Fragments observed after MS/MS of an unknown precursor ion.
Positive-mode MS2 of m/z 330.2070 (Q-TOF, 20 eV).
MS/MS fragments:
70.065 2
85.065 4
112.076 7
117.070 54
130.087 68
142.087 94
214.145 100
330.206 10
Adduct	[M+H]+
Precursor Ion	C20H28NO3+
Fragments	214.145 C11H20NO3+; 142.087 C7H12NO2+; 130.087 C6H12NO2+
Formula	C20H27NO3
Groups	amide, benzene ring
Smiles	O=C(CCOC1CCOCC1)N(C1CC1)C1CCc2ccccc21
